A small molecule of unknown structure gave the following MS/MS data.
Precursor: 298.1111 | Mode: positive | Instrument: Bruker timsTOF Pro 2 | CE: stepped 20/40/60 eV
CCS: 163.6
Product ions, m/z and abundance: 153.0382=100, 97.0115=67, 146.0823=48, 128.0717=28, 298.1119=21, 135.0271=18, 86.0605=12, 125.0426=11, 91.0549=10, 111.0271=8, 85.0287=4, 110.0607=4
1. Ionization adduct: [M+H]+
2. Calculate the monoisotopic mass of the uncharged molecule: 297.1035
3. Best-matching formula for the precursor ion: C14H20NO4S+
4. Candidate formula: C14H19NO4S
5. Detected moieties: carboxylic acid, amide, morpholine, thiophene
6. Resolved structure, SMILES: O=C(O)CC1CN(C(=O)CCCc2cccs2)CCO1
